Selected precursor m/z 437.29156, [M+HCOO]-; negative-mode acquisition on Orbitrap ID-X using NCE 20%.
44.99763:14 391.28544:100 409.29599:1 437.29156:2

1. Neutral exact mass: 392.2927
2. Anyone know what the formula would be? C24H40O4
3. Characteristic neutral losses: CH2O2 (formic acid from the adduct) to 391.28544
4. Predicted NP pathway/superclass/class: Terpenoids; Steroids
5. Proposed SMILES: CC(CCC(=O)O)C1CCC2C3C(O)CC4CC(O)CCC4(C)C3CCC12C
6. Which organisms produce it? Homo sapiens
